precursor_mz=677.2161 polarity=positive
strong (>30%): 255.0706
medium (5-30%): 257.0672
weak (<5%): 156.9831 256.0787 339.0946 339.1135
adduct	[2M+H]+
neutral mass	338.1058
formula	C14H16ClFN6O
instrument	Bruker timsTOF Pro 2
collision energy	40 eV
